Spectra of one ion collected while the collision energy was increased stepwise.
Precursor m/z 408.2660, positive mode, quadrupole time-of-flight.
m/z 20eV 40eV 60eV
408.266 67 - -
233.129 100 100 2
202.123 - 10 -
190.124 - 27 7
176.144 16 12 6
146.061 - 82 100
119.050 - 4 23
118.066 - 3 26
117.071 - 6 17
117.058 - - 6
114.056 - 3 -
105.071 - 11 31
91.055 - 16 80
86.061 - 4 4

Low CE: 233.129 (C13H17N2O2+) most intense. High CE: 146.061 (C9H8NO+) most intense.
Ion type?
[M+H]+
MS2 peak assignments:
233.129 C13H17N2O2+; 190.124 C12H16NO+; 176.144 C12H18N+; 146.061 C9H8NO+; 119.050 C8H7O+; 118.066 C8H8N+; 117.071 C9H9+; 105.071 C8H9+
State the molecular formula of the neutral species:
C25H33N3O2
Annotation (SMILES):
O=C(NCc1ccccc1CN1CCOCC1)N1CCC(Cc2ccccc2)CC1
